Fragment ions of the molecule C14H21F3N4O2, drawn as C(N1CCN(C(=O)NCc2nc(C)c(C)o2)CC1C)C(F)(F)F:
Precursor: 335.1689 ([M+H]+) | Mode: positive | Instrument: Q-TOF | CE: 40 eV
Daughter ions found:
Mass  Int.  label
100.0755  100  C5H10NO+
110.0584  35  C6H8NO+
110.0611  50
126.0538  12
138.1286  24
158.0995  24
174.0571  9
174.0597  17  C7H8F2N2O+
181.0941  58  C7H12F3N2+
183.1152  40
186.1215  18
209.0911  16  C8H12F3N2O+
226.1199  23
281.0421  17
Collision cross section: 177.2
